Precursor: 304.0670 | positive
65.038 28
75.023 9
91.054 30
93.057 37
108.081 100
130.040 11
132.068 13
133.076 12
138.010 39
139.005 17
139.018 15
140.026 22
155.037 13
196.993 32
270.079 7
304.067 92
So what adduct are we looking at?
[M+H]+
Which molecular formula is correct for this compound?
C15H14ClN3S
Q: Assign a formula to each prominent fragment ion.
138.010 C7H5ClN+; 108.081 C7H10N+; 93.057 C6H7N+
Anyone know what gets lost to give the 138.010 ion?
C8H10N2S
Substructure-indicative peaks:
91.054 = benzyl/tropylium
How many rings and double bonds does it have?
10
Contained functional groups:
aniline nitrogen, benzene ring, aryl chloride
In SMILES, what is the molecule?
Cc1ccc(NC(=S)NN=Cc2ccccc2Cl)cc1
Instrument:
Orbitrap ID-X, MSn scans merged into one pseudo-MS2
Energy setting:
merged NCE 15/20/40/60
